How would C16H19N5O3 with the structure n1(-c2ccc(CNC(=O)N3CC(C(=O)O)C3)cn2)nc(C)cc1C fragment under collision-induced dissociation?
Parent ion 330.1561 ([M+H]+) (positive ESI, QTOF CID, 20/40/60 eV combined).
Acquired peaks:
strong (>30%): 229.1095 [C12H13N4O+] 330.1567 [C16H20N5O3+] 186.0987
medium (5-30%): 187.1085 144.0803 146.0848 159.0939 174.1030 [C10H12N3+] 185.0718 143.0738
weak (<5%): 133.0400 [C7H5N2O+]
